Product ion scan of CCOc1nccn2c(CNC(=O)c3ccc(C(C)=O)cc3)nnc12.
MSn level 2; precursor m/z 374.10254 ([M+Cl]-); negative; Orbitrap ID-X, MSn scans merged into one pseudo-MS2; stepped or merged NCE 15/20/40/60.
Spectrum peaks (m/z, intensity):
64.00604 <6>
91.01701 <3>
92.02500 <3>
134.02297 <10>
218.06824 <4> C9H8N5O2-
338.12579 <100> C17H16N5O3-
374.10294 <3>
